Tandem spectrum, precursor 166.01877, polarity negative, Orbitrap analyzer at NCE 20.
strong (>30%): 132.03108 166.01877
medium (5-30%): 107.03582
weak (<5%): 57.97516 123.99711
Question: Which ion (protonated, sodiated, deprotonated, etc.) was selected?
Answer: [M-H]-
Question: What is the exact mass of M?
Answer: 167.0266
Question: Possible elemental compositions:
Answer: C5H5N5S (-3.1 ppm), C6H11Cl2N (-4.8 ppm), C4H9NO4S (+4.9 ppm); 4 CHNOPSFCl formulas within 5 ppm
Question: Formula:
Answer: C5H5N5S
Question: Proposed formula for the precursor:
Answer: C5H4N5S-
Question: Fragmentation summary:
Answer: 132.03108 C5H2N5-
Question: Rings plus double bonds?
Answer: 6
Question: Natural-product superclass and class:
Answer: Alkaloids; Pseudoalkaloids
Question: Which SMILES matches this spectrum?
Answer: Nc1nc(S)c2[nH]cnc2n1
Question: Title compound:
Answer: 6-Thioguanine
Question: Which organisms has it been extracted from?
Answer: Paris polyphylla
